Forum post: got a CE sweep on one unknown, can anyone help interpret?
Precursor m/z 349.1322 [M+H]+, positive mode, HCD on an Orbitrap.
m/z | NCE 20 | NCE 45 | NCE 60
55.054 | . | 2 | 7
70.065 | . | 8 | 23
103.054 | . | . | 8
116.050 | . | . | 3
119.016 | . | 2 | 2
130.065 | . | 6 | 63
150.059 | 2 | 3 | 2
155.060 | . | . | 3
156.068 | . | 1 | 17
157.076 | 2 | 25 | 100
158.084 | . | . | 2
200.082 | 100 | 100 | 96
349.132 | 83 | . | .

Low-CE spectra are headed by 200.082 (C11H10N3O+); high-CE spectra are headed by 157.076 (C10H9N2+).
- Product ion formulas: 200.082 C11H10N3O+; 157.076 C10H9N2+; 70.065 C4H8N+
- Molecular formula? C16H20N4O3S
- Candidate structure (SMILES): CN(C(=O)NCc1ccccc1-n1ccnc1)C1CCS(=O)(=O)C1
